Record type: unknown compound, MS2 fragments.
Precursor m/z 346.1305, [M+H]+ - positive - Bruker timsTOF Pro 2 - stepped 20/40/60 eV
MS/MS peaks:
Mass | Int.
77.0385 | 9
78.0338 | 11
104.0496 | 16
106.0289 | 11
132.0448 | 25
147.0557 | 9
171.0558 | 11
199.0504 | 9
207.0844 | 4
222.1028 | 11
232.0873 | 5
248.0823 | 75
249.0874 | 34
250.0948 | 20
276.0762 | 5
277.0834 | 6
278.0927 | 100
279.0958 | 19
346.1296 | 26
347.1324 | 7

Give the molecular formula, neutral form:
C19H15N5O2
Output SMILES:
O=C(Nc1cccc(Cn2cccn2)c1)c1cc(-c2cccnc2)on1
